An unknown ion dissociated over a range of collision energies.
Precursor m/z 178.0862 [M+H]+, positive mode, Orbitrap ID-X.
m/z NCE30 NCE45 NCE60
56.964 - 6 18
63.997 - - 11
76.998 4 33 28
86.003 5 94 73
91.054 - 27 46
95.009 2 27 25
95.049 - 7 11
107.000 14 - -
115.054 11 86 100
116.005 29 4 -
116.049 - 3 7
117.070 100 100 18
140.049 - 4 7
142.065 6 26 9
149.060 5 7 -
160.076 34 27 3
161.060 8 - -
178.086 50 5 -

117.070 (C9H9+) rules the low-energy spectrum, and 115.054 (C9H7+) rules the high-energy one.
Q: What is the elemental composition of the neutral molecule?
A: C10H11NO2
Q: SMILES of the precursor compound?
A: O=C(O)c1cccc2c1CCNC2
